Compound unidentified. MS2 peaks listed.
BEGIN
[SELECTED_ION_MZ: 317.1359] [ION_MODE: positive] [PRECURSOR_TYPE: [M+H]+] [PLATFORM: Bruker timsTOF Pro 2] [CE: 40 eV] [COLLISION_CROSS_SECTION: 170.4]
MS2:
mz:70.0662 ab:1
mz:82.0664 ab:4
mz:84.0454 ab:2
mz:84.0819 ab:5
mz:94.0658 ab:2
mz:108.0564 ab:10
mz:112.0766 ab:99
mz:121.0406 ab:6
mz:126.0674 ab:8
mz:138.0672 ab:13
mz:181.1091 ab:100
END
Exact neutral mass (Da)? 316.1284
Elemental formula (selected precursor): C14H17N6O3+
Composition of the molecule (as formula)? C14H16N6O3
Double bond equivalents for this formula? 10
Elucidated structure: c1ncn(CC2CN(Cc3nc(-c4ccoc4)no3)CCO2)n1
